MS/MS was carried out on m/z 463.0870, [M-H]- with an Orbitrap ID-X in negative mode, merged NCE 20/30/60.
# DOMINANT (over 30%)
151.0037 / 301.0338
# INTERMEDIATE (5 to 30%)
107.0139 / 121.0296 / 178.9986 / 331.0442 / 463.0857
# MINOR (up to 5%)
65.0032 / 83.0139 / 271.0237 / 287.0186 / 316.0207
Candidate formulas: C14H16F3N8O5P (+2.0 ppm), C21H22ClF4O3P (+2.5 ppm), C21H20O12 (-2.6 ppm), C20H27Cl2FN2OS2 (+3.6 ppm); 199 CHNOPSFCl formulas within 5 ppm. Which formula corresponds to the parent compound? C21H20O12. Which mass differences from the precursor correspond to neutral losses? C6H10O5 (an anhydrohexose) to 301.0338. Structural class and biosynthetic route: Shikimates and Phenylpropanoids / Flavonoids. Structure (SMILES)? O=c1c(O)c(-c2ccc(O)c(OC3OC(CO)C(O)C(O)C3O)c2)oc2cc(O)cc(O)c12. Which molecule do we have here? quercetin-3'-glucoside. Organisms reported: Gossypium hirsutum, Gossypium arboreum.
